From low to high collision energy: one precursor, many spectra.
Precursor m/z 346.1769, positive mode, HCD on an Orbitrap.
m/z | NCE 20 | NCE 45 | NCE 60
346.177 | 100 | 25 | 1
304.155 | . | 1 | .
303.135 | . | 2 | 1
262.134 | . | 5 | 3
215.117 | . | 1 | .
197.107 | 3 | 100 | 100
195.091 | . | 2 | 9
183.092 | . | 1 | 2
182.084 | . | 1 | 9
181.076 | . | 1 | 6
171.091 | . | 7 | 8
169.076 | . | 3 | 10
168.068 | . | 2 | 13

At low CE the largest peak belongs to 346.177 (C19H20N7+); by high CE, 197.107 (C13H13N2+) is largest.
Precursor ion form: [M+H]+. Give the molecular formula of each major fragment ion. 197.107 C13H13N2+; 169.076 C11H9N2+; 168.068 C11H8N2+. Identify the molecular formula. C19H19N7. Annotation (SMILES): Cc1cc(N2CCC(c3ccc4cccnc4n3)CC2)n2ncnc2n1.
